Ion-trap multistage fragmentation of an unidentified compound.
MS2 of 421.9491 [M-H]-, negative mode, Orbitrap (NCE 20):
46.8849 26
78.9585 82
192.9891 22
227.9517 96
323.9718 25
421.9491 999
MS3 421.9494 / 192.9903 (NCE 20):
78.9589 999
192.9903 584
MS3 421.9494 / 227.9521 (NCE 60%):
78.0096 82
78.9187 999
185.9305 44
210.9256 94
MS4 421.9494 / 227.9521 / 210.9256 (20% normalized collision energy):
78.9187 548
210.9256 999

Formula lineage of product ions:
C10H10BrN5O7P-, minus C5H4BrN5O gives C5H6O6P-
C10H10BrN5O7P-, minus C5H7O6P gives C5H3BrN5O-, minus H3N gives C5BrN4O-
1. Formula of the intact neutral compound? C10H11BrN5O7P
2. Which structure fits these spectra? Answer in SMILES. Nc1nc(=O)c2nc(Br)n(C3OC4COP(=O)(O)OC4C3O)c2[nH]1
